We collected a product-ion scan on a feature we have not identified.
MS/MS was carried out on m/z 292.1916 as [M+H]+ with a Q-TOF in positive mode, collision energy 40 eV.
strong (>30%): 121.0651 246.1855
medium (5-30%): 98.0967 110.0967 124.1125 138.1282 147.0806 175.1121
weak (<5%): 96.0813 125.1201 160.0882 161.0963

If [M+H]+ is correct, the neutral compound is 292.1916 - 1.0073 = 291.1843 Da.
Candidate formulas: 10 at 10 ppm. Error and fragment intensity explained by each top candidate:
C17H25NO3 +3.0 ppm, 100%
C15H22FN5 -5.5 ppm, 67%
C11H26N5O2P +6.6 ppm, 71%
C10H22FN7O2 +8.3 ppm, 28%
C12H23F2N5O -9.4 ppm, 68%
C17H25NO3 accounts for the largest share of fragment intensity and is selected (+3.0 ppm, RDBE 6).
Fragment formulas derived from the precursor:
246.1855 C16H24NO+, loss of formic acid (or H2O + CO) (CH2O2)
175.1121 C12H15O+, loss of C5H11NO2
138.1282 C9H16N+, loss of C8H10O3
124.1125 C8H14N+, loss of C9H12O3
121.0651 C8H9O+, loss of C9H17NO2; methoxybenzyl
110.0967 C7H12N+, loss of C10H14O3
98.0967 C6H12N+, loss of C11H14O3
The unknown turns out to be 2-{4-[(4-methoxyphenyl)methyl]piperidin-1-yl}butanoic acid; its formula is C17H25NO3 and its SMILES is CCC(C(=O)O)N1CCC(Cc2ccc(OC)cc2)CC1.
